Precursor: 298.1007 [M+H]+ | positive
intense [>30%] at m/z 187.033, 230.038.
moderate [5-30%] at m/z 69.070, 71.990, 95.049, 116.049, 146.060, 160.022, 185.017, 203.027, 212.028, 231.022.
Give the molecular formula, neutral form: C16H15N3OS. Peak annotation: 230.038 C11H8N3OS+; 203.027 C10H7N2OS+; 69.070 C5H9+. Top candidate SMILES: CC(C)=CCn1cnc2c(-c3ccccc3)nsc2c1=O. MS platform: Orbitrap ID-X. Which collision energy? 60% (normalized).
